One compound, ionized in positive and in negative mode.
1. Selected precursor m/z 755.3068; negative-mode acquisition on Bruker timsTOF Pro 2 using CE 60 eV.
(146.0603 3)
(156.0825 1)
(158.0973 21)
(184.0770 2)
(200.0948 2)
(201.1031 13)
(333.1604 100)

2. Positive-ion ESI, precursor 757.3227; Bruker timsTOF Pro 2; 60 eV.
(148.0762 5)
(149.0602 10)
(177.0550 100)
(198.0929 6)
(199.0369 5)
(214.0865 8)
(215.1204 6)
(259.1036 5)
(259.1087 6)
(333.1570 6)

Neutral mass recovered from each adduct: 378.1570 from 755.3068 as [2M-H]-; 378.1577 from 757.3227 as [2M+H]+.
Question: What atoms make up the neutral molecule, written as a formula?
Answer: C22H22N2O4
Question: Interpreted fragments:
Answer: from the [2M-H]- precursor, 333.1604 C21H21N2O2-; 201.1031 C12H13N2O-; 158.0973 C11H12N-
Question: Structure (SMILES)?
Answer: CCc1cccc2c(CC(=O)NC(C(=O)O)c3ccc4c(c3)CCO4)c[nH]c12
